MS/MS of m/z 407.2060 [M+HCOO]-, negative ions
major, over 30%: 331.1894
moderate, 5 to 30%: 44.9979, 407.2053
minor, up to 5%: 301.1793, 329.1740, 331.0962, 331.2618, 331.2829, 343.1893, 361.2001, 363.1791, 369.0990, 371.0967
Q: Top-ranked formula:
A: C21H30O5
Q: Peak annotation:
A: 331.1894 C20H27O4-, 329.1740 C20H25O4-
Q: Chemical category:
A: Hydroxysteroids
Q: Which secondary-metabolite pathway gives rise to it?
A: Terpenoids > Steroids > Pregnane steroids
Q: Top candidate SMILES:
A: OC1CC2(C)C(CCC2(O)C(=O)CO)C2CCC3=CC(=O)CCC3(C)C12
Q: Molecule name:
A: hydrocortisone
Q: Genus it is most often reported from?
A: Homo
Q: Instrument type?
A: Orbitrap ID-X
Q: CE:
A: NCE 20%
